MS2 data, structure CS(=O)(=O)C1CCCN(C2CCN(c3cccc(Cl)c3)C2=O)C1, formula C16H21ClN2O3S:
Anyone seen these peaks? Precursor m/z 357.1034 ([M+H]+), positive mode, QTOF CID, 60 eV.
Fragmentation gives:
strong (>30%): 110.097 [C7H12N+] 140.027 [C7H7ClN+] 194.037 [C10H9ClNO+]
medium (5-30%): 68.050 [C4H6N+] 82.066 [C5H8N+] 83.073 [C5H9N+] 84.082 [C5H10N+] 96.081 [C6H10N+] 105.057 [C7H7N+] 111.001 112.113 [C7H14N+] 130.065 [C9H8N+] 131.074 [C9H9N+] 138.011 [C7H5ClN+] 152.998 154.043 [C8H9ClN+] 166.042 [C9H9ClN+] 192.059 [C11H11ClN+] 219.069 [C12H12ClN2+] 247.101
Collision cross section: 184.6
